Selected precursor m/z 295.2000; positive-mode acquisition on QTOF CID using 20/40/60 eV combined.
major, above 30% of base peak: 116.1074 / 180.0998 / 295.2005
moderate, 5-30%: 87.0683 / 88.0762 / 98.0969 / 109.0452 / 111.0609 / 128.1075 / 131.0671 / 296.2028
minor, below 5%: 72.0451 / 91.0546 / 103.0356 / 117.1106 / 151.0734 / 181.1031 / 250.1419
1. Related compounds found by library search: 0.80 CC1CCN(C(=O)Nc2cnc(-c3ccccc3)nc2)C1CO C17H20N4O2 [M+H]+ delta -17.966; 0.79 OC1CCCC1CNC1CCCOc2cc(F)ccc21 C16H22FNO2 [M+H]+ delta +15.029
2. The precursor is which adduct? [M+H]+
3. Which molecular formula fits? C14H25F3N2O
4. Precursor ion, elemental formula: C14H26F3N2O+
5. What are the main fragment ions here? 180.0998 C8H13F3N+, 131.0671 C7H9F2+, 116.1074 C6H14NO+, 111.0609 C7H8F+, 109.0452 C7H6F+, 98.0969 C6H12N+, 88.0762 C4H10NO+, 87.0683 C4H9NO+
6. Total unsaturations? 2
7. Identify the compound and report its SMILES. CCNC(=O)C(C)(C)CNC1CCCC(C(F)(F)F)C1
